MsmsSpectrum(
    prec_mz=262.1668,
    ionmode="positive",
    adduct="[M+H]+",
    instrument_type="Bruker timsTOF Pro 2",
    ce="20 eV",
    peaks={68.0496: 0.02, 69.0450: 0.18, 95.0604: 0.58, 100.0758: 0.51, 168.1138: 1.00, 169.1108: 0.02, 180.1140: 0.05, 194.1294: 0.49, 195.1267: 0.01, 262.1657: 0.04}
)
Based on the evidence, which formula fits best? C13H19N5O. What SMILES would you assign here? C1(OC)CC(c2ncc[nH]2)N(Cc2c[nH]nc2C)C1.
